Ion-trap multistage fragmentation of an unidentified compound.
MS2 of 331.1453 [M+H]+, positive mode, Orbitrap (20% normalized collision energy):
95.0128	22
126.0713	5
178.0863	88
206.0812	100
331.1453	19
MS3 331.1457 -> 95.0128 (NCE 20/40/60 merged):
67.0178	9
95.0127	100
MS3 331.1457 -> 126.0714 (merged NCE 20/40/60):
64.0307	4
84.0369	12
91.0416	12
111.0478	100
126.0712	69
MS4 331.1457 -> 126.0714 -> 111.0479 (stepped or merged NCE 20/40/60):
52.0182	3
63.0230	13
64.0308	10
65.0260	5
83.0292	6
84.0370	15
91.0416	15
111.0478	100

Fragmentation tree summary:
C18H20FN2O3+ -(C13H17FN2O)-> C5H3O2+
C18H20FN2O3+ -(C11H11NO3)-> C7H9FN+ -(CH3)-> C6H6FN+
Predicted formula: C18H19FN2O3. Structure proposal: C(=O)(c1ccoc1)N1CCC(C(=O)N(C)c2ccccc2F)CC1.
